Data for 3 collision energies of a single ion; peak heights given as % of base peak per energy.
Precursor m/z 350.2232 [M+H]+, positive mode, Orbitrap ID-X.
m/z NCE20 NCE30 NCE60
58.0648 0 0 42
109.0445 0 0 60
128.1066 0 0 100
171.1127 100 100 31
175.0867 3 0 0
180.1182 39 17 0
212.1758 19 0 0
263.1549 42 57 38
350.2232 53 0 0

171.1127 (C8H15N2O2+) rules the low-energy spectrum, and 128.1066 (C7H14NO+) rules the high-energy one.
fragments: 263.1549 C15H20FN2O+; 212.1758 C11H22N3O+; 180.1182 C11H15FN+; 171.1127 C8H15N2O2+; 128.1066 C7H14NO+; 109.0445 C7H6F+; 58.0648 C3H8N+
formula: C19H28FN3O2
smiles: CC(CN1CCOCC1)NC(=O)N1CCCC1Cc1ccc(F)cc1
